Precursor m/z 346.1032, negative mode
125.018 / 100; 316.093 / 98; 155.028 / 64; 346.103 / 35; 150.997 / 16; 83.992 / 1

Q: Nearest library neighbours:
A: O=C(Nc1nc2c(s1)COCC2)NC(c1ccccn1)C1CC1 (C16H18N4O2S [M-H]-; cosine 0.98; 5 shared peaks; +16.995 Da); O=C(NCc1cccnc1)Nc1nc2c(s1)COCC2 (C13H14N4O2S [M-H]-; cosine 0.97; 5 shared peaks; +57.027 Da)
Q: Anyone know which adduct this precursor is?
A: [M-H]-
Q: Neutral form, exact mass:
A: 347.1104
Q: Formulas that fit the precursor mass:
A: C17H18FN3O2S (+0.3 ppm), C10H26N3O4PS2 (+0.7 ppm), C15H20F2NO4P (+1.9 ppm); 77 CHNOPSFCl formulas within 10 ppm
Q: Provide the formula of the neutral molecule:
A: C17H18FN3O2S
Q: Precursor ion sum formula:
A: C17H17FN3O2S-
Q: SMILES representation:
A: c1(C2(CNC(=O)Nc3nc4c(s3)COCC4)CC2)cccc(F)c1
Q: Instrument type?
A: Bruker timsTOF Pro 2
Q: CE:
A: 20 eV
Q: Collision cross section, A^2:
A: 188.2
